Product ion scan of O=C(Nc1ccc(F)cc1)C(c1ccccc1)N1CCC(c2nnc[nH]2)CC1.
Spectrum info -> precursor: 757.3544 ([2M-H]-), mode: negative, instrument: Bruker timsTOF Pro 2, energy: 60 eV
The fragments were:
    m/z (Th)      rel_int   Annotation
    241.1457          100    C14H17N4-
    378.1738           53  C21H21FN5O-
    239.1302           49    C14H15N4-
    267.1255           10   C15H15N4O-
